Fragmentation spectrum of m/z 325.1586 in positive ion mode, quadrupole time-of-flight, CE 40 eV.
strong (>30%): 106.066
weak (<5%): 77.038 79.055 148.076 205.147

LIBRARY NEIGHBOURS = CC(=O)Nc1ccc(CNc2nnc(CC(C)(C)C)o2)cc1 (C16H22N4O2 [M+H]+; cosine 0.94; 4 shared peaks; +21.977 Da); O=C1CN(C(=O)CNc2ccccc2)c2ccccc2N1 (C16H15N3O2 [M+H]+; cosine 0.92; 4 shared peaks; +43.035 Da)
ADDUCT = [M+H]+
FORMULA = C16H24N2O3S
FRAGMENTS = 106.066 C7H8N+
NAME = 3,3-dimethyl-N-(4-{[(prop-2-en-1-yl)sulfamoyl]methyl}phenyl)butanamide
SMILES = C=CCNS(=O)(=O)Cc1ccc(NC(=O)CC(C)(C)C)cc1
